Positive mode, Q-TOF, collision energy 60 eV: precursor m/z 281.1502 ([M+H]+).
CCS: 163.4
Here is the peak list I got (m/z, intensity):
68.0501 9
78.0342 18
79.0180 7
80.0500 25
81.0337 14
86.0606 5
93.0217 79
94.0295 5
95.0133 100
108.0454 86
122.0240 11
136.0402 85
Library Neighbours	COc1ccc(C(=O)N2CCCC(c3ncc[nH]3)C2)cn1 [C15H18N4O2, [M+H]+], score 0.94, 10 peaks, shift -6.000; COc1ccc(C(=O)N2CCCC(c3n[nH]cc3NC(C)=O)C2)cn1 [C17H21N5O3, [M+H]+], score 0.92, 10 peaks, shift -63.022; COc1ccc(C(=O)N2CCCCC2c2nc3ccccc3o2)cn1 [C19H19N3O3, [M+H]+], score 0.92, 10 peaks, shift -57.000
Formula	C14H20N2O4
Fragments	136.0402 C7H6NO2+, 108.0454 C6H6NO+, 95.0133 C5H3O2+
Smiles	COCCC1COCCN1C(=O)c1ccc(OC)nc1
Name	3-(2-methoxyethyl)-4-(6-methoxypyridine-3-carbonyl)morpholine
